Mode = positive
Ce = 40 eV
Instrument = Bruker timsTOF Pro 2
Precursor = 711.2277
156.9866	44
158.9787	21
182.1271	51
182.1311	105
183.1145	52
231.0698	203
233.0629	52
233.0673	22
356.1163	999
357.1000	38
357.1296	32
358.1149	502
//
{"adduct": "[2M+H]+", "neutral_mass": "355.1099", "formula": "C16H19ClFN3O3", "fragments": "231.0698 C10H13ClFN2O+; 182.1271 C9H16N3O+", "smiles": "CC(CNC(=O)C1CCCC(=O)N1)NC(=O)c1ccc(F)cc1Cl"}
